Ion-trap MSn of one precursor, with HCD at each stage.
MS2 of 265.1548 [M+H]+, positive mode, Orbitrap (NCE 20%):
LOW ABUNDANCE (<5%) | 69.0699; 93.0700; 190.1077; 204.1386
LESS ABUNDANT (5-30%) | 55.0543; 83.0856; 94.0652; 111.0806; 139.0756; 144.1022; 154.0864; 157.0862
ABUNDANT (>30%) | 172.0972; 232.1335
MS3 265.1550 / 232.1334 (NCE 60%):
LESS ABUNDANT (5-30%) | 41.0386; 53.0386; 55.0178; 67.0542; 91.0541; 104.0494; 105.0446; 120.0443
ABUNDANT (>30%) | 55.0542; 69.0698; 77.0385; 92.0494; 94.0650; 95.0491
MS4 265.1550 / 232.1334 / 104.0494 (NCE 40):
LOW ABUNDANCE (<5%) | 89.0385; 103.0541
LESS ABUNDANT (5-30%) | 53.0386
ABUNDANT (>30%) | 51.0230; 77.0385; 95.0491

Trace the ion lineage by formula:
C14H21N2O3+, minus H3NO gives C14H18NO2+, minus C7H12O2 gives C7H6N+
Formula	C14H20N2O3
Np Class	Amino acids and Peptides > Small peptides
Name	Vorinostat
Smiles	O=C(CCCCCCC(=O)Nc1ccccc1)NO
Reported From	Humicola fuscoatra
